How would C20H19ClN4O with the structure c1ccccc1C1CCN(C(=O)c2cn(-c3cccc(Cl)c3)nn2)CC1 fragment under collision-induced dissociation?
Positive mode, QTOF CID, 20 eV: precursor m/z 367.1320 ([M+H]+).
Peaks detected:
**above 30% of base peak** 160.1129 [C11H14N+] / 180.0217
**5-30%** 91.0551 [C7H7+] / 145.1017 [C11H13+] / 160.0766 [C10H10NO+] / 162.1284 [C11H16N+] / 178.0061 / 188.1076 [C12H14NO+] / 311.1328 / 339.1266 / 367.1326 [C20H20ClN4O+]
**below 5%** 117.0706 [C9H9+]
Collision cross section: 194.7
